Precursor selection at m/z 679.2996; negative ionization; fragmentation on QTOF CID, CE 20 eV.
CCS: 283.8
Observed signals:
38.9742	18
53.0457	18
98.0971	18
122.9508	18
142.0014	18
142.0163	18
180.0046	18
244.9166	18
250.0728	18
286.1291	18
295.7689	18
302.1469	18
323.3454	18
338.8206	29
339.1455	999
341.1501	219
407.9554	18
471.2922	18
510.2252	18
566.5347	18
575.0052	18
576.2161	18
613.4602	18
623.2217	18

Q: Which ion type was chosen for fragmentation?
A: [2M-H]-
Q: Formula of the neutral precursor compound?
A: C18H20N4O3
Q: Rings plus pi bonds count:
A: 11
Q: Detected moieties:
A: carboxylic acid; amide; benzene ring; piperazine
Q: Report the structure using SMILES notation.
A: Cc1nccnc1N1CCN(C(=O)Cc2ccc(C(=O)O)cc2)CC1
Q: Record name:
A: 4-{2-[4-(3-methylpyrazin-2-yl)piperazin-1-yl]-2-oxoethyl}benzoic acid
